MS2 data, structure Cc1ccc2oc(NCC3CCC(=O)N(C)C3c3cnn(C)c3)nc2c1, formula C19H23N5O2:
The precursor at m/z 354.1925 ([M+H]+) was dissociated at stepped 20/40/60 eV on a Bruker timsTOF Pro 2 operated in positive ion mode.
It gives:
- high: 121.077 133.077 161.072 194.129 206.129 354.193
- mid: 77.039 79.055 91.055 94.066 95.062 106.066 107.051 147.093 149.108 163.087 175.087
- low: 104.050 118.054 135.092
